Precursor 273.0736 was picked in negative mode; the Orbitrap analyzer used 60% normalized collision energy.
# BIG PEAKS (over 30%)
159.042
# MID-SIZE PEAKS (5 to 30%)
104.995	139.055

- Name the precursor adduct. [M-H]-
- Give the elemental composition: C13H13F3O3
- Which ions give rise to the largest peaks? 159.042 C8H6F3-, 139.055 C11H7-
- Candidate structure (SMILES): O=C(O)C1(Cc2ccc(C(F)(F)F)cc2)CCOC1
